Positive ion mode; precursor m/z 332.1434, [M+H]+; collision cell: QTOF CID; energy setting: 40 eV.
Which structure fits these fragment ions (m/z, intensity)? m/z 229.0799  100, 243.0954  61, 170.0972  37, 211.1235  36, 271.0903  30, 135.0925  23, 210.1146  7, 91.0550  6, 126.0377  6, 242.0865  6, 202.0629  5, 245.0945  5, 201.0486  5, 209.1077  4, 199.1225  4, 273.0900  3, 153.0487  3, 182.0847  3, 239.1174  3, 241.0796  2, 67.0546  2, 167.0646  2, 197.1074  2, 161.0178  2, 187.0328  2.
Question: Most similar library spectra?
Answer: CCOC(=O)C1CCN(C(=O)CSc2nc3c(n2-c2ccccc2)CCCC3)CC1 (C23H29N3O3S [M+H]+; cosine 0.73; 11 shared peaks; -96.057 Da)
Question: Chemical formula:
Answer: C17H21N3O2S
Question: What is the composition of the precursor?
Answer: C17H22N3O2S+
Question: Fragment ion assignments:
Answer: 271.0903 C15H15N2OS+, 243.0954 C14H15N2S+, 242.0865 C14H14N2S+, 229.0799 C13H13N2S+, 201.0486 C11H9N2S+
Question: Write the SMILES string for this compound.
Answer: CON(C)C(=O)CSc1nc2c(n1-c1ccccc1)CCCC2
